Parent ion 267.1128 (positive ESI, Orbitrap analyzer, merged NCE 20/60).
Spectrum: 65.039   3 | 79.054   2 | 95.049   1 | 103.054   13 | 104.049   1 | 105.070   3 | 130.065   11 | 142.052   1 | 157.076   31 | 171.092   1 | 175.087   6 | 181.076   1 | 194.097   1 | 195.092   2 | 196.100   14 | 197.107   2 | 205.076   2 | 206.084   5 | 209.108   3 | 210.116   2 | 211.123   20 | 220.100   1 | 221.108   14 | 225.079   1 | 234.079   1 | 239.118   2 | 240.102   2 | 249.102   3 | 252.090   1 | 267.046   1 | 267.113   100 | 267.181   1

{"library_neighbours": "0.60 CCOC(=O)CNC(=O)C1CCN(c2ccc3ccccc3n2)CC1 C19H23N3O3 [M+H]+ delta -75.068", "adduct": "[M+H]+", "neutral_mass": "266.1055", "candidate_formulas": "C16H14N2O2 (0.0 ppm), C11H17F3N2S (-3.5 ppm), C10H20Cl2N4 (-3.7 ppm), C11H14F4N2O (+4.9 ppm); 12 CHNOPSFCl formulas within 5 ppm", "formula": "C16H14N2O2", "fragments": "221.108 C15H13N2+; 209.108 C14H13N2+; 206.084 C14H10N2+; 157.076 C10H9N2+", "name": "Tyrphostin AG1433", "smiles": "Cc1cc2ncc(-c3ccc(O)c(O)c3)nc2cc1C"}
